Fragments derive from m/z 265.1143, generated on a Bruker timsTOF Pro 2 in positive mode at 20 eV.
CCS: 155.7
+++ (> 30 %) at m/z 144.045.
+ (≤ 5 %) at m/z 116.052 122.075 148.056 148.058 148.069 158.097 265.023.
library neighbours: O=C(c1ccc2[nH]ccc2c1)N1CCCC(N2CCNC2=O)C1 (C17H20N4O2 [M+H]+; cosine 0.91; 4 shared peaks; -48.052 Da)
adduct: [M+H]+
neutral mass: 264.1074
formula: C14H14F2N2O
smiles: O=C(c1cc2ccccc2[nH]1)N(CC(F)F)C1CC1
